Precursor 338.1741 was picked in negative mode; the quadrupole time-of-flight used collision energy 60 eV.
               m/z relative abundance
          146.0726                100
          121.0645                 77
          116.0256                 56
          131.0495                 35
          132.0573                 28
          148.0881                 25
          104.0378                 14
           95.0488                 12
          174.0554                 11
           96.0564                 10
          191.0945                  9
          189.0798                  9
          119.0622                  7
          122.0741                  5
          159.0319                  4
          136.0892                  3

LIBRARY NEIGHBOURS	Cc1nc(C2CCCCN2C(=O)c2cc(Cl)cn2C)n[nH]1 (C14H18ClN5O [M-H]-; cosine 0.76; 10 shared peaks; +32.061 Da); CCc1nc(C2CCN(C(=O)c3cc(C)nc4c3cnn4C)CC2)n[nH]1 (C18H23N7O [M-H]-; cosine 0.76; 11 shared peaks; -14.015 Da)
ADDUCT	[M-H]-
FORMULA	C17H21N7O
PRECURSOR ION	C17H20N7O-
FRAGMENTS	191.0945 C9H11N4O-; 189.0798 C9H9N4O-; 148.0881 C8H10N3-; 146.0726 C8H8N3-; 132.0573 C7H6N3-; 104.0378 C6H4N2-; 96.0564 C4H6N3-; 95.0488 C6H7O-
SMILES	Cc1cc(C(=O)N2CCCCC2c2n[nH]c(C)n2)c2cnn(C)c2n1
